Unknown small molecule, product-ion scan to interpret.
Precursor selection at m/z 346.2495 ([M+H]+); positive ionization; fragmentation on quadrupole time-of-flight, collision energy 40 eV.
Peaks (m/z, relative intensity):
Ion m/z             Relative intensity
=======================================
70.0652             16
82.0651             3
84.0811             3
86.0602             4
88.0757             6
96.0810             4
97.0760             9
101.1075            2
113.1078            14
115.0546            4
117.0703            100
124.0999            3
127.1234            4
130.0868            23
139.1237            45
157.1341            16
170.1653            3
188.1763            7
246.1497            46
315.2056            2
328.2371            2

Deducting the [M+H]+ adduct from the precursor gives 346.2495 - 1.0073 = 345.2422 Da.
Candidate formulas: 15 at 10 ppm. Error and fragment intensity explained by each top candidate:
C17H32FN3O3 -1.6 ppm, 51%
C20H31N3O2 +1.7 ppm, 99%
C16H27N9 +9.5 ppm, 67%
No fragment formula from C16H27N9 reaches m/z 246.1497, yet C20H31N3O2 explains it as C15H20NO2+.
In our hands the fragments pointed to C20H31N3O2: +1.7 ppm, RDBE 7.
Peak-by-peak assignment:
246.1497 C15H20NO2+, loss of C5H12N2
157.1341 C8H17N2O+, loss of C12H15NO
139.1237 C8H15N2+, loss of C12H17NO2
130.0868 C6H12NO2+, loss of C14H20N2
117.0703 C9H9+, loss of C11H23N3O2
Give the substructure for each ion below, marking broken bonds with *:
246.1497 *CC(O)CN(C)C(=O)CC1CCc2ccccc21
157.1341 *CC(O)CN1CCN(C)CC1
139.1237 *CC(*)CN1CCN(C)CC1
130.0868 *CC(=O)N(C)CC(O)C*
Confirmed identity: 2-(2,3-dihydro-1H-inden-1-yl)-N-[2-hydroxy-3-(4-methylpiperazin-1-yl)propyl]-N-methylacetamide, C20H31N3O2, CN1CCN(CC(O)CN(C)C(=O)CC2CCc3ccccc32)CC1
